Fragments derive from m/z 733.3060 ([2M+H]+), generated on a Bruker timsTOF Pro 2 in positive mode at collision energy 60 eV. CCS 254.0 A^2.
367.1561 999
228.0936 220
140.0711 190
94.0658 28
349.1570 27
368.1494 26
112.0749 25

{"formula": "C20H19FN4O2", "fragments": "367.1561 C20H20FN4O2+, 228.0936 C13H11FN3+, 140.0711 C7H10NO2+", "smiles": "c12ccc(F)cc1nc(-c1ccc(NC(=O)C3CCN(C)C(=O)C3)cc1)[nH]2"}
